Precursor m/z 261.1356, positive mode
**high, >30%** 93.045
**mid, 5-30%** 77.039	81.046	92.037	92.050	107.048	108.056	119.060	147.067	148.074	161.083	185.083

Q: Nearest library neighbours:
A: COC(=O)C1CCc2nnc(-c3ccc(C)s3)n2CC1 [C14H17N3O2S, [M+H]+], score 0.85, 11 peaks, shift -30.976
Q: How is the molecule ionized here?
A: [M+H]+
Q: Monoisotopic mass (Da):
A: 260.1273
Q: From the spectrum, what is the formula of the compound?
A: C13H16N4O2
Q: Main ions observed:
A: 185.083 C10H9N4+, 161.083 C8H9N4+, 147.067 C7H7N4+, 119.060 C7H7N2+, 108.056 C5H6N3+, 107.048 C7H7O+, 93.045 C5H5N2+, 92.037 C5H4N2+
Q: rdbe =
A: 8
Q: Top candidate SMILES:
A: COC(=O)C1CCc2nnc(-c3ccc[nH]3)n2CC1
Q: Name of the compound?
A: methyl 3-(1H-pyrrol-2-yl)-5H,6H,7H,8H,9H-[1,2,4]triazolo[4,3-a]azepine-7-carboxylate
Q: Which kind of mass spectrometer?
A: Bruker timsTOF Pro 2
Q: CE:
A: 60 eV
Q: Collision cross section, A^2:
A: 158.7
